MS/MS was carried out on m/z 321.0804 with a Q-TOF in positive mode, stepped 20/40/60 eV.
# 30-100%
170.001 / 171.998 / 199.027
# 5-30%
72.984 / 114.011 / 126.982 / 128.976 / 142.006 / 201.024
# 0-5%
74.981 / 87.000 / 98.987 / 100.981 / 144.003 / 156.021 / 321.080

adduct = [M+H]+
formula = C16H14ClFN2O2
rdbe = 10
smiles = COc1ncc(C(=O)N2CCC2c2cccc(F)c2)cc1Cl
